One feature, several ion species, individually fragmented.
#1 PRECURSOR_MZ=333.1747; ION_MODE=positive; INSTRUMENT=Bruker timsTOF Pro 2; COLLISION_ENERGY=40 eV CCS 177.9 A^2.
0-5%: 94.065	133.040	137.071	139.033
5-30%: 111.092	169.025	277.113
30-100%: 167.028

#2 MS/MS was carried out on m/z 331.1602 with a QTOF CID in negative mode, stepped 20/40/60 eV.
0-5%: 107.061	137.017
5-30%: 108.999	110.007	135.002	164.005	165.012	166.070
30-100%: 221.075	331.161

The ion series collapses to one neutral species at 332.1674 from 333.1747 as [M+H]+; 332.1675 from 331.1602 as [M-H]-.
Formula	C17H24N4OS
Fragments	from the [M-H]- precursor, 221.075 C11H13N2OS-, 166.070 C9H12NS-, 165.012 C7H5N2OS-, 135.002 C6H3N2S-, 108.999 C5H3NS-
Smiles	CC(C)(C)Sc1cc(CNC(=O)N2CCC(C#N)CC2)ccn1
